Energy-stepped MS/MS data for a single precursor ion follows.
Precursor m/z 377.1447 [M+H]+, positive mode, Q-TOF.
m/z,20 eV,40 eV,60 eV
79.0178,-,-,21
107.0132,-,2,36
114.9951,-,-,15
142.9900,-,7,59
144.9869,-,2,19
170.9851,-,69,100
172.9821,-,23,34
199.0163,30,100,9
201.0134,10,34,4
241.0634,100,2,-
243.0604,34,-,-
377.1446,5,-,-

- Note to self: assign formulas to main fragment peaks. 241.0634 C12H14ClO3+, 199.0163 C9H8ClO3+
- Provide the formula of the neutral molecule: C17H23ClF2N2O3
- Report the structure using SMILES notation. CCCOc1c(Cl)cc(C(=O)N2CCNCC2C(F)F)cc1OCC
